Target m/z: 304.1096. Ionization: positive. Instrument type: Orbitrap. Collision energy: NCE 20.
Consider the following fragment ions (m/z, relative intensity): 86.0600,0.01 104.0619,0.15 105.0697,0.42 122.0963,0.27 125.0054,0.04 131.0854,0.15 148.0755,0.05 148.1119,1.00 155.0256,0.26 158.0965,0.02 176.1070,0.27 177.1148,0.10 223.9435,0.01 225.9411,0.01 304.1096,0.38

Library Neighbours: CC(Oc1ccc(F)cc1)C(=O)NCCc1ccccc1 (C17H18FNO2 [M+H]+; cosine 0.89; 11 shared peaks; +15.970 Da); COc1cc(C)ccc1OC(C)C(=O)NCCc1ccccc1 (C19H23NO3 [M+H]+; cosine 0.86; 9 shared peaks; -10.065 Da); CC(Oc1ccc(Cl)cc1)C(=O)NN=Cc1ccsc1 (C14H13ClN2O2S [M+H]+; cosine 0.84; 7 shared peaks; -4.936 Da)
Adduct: [M+H]+
Formula: C17H18ClNO2
Precursor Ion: C17H19ClNO2+
Fragments: 176.1070 C11H14NO+; 155.0256 C8H8ClO+; 148.1119 C10H14N+; 122.0963 C8H12N+; 105.0697 C8H9+
Smiles: CC(Oc1ccccc1Cl)C(=O)NCCc1ccccc1
